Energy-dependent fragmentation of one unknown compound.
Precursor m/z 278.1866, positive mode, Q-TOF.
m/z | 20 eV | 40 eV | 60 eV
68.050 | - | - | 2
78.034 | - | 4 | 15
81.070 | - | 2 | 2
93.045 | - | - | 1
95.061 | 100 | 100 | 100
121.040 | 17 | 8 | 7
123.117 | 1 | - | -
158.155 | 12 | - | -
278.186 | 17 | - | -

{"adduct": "[M+H]+", "fragments": "158.155 C9H20NO+; 121.040 C6H5N2O+; 95.061 C5H7N2+; 78.034 C5H4N+", "formula": "C15H23N3O2", "smiles": "CC(CO)(NC(=O)Nc1ccncc1)C1CCCCC1"}
